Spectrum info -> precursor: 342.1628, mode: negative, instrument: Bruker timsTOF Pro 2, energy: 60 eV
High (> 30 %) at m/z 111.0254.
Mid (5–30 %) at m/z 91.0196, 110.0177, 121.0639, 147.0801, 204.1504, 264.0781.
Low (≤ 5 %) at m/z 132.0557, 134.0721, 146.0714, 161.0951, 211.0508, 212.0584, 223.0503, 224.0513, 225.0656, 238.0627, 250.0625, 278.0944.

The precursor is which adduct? [M-H]-
Formula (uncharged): C19H22FN3O2
Connectivity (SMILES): Cc1cc(NC(=O)c2ccc(O)cc2F)cnc1N1CCCCC1C
Identify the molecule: 2-fluoro-4-hydroxy-N-[5-methyl-6-(2-methylpiperidin-1-yl)pyridin-3-yl]benzamide
